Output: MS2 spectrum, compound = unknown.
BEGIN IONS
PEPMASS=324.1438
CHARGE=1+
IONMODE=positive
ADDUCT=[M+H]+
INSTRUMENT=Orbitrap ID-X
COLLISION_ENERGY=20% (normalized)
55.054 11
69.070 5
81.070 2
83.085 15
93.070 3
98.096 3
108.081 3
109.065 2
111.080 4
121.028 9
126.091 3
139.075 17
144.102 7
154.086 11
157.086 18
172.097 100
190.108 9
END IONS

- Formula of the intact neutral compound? C16H21NO6
- Identified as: Remetinostat
- Canonical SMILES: COC(=O)c1ccc(OC(=O)CCCCCCC(=O)NO)cc1
